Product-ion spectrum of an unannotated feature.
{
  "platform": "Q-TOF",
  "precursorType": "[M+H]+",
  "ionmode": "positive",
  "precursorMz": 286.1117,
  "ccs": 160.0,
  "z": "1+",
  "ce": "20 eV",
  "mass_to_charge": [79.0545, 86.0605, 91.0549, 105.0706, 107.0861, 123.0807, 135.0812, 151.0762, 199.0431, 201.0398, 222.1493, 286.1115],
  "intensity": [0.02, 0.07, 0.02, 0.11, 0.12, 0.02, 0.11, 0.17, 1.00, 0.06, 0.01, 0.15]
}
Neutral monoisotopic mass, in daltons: 285.1035. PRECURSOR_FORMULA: C13H20NO4S+. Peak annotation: 199.0431 C9H11O3S+; 135.0812 C9H11O+; 107.0861 C8H11+; 105.0706 C8H9+; 86.0605 C4H8NO+. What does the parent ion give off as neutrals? C4H9NO (morpholine) to 199.0431. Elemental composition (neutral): C13H19NO4S. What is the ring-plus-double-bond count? 5. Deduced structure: COc1cc(C)c(C)cc1S(=O)(=O)N1CCOCC1. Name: 4-(2-methoxy-4,5-dimethylbenzenesulfonyl)morpholine.
